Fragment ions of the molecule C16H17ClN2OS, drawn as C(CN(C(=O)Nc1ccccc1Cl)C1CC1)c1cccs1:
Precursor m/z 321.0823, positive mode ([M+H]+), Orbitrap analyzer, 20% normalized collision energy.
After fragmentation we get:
# big peaks, >30%
70.065 [C4H8N+], 111.026 [C6H7S+], 168.084 [C9H14NS+]
# mid-size peaks, 5-30%
151.058 [C9H11S+]
# small peaks, <5%
139.058, 223.064 [C11H12ClN2O+]
